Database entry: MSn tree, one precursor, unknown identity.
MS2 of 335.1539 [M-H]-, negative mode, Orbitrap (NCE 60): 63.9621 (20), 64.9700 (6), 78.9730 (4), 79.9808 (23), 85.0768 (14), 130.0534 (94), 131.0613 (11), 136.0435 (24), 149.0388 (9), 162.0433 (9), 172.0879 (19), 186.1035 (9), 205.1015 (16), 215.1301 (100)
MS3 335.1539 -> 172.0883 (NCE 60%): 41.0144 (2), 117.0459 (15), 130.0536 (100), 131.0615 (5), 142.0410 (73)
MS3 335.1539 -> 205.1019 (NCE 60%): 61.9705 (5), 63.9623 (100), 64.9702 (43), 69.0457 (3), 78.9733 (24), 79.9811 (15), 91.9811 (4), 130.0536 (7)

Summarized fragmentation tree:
C16H23N4O2S- -(C6H13NO2S)-> C10H10N3-
C16H23N4O2S- -(C8H6N2)-> C8H17N2O2S-
Anyone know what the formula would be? C16H24N4O2S. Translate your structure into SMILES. CCCCS(=O)(=O)N1CCN(Cc2nc3ccccc3[nH]2)CC1.
